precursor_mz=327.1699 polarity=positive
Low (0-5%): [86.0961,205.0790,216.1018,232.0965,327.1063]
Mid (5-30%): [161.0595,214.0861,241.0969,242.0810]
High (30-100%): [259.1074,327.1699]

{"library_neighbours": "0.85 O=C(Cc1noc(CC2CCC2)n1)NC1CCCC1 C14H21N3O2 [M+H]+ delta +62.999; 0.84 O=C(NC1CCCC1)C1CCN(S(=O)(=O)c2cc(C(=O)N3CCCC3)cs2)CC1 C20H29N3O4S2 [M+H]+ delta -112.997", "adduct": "[M+H]+", "formula": "C19H22N2O3", "smiles": "CC1Cc2cc(-c3cc(CC(=O)NC4CCCC4)no3)ccc2O1", "instrument": "Orbitrap ID-X", "collision_energy": "NCE 20%"}
